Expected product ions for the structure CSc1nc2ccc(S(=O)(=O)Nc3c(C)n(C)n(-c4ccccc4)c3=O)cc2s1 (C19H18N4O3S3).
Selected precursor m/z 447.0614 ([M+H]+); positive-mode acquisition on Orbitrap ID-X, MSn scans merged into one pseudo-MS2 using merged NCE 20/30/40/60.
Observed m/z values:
42.0338 20 | 56.0494 28 | 57.0572 11 | 83.0602 49
84.0680 36 | 202.0974 17 | 203.1051 100 | 447.0613 11
